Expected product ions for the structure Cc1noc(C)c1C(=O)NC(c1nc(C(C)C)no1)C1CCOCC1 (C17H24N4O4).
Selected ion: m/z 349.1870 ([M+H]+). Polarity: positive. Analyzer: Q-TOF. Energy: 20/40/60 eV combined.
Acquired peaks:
82.0293 32 C4H4NO+
124.0400 100 C6H6NO2+
209.1293 3 C11H17N2O2+
237.1241 11 C12H17N2O3+
349.1884 27 C17H25N4O4+
Collision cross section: 183.5
